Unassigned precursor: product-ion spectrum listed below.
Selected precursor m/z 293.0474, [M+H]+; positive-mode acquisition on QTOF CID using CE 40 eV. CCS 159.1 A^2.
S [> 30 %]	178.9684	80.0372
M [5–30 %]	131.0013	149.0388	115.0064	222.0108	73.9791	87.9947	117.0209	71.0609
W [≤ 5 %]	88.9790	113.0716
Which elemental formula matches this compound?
C9H13ClN4O3S
Identify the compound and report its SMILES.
Clc1cnn(C)c1S(=O)(=O)N1CCNC(=O)C1C
